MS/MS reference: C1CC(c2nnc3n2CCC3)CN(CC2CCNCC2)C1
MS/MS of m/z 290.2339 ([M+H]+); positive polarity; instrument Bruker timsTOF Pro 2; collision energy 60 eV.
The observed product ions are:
m/z | 69.0700 | 70.0659 | 81.0575 | 96.0812 | 98.0968 | 122.0712 | 123.0794 | 124.0873 | 136.0874 | 164.1190
int | 3 | 5 | 2 | 9 | 100 | 5 | 4 | 6 | 18 | 24
Ion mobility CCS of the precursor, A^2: 167.9
